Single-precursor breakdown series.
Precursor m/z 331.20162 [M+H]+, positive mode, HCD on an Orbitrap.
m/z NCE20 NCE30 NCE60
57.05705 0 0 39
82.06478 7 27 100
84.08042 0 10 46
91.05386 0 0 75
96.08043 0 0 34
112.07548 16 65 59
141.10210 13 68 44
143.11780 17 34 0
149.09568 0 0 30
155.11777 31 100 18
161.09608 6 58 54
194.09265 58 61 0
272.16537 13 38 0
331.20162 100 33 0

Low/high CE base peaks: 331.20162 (C19H27N2O3+) / 82.06478 (C5H8N+).
Question: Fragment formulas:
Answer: 272.16537 C17H22NO2+, 161.09608 C11H13O+, 155.11777 C8H15N2O+, 149.09568 C10H13O+, 143.11780 C7H15N2O+, 141.10210 C7H13N2O+, 112.07548 C6H10NO+, 96.08043 C6H10N+
Question: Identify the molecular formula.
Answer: C19H26N2O3
Question: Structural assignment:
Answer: CNC(=O)C1CCN(C(=O)COc2ccc3c(c2)CCCC3)CC1
